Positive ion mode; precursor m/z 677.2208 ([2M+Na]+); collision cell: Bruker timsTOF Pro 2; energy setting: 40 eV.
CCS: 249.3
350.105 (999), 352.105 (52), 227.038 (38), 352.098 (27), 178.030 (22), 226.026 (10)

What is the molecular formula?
C16H17N5OS
Elemental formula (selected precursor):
C32H34N10NaO2S2+
Translate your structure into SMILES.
Cn1c2ccccc2n2c(SC3CCN(C4CC4)C3=O)nnc12
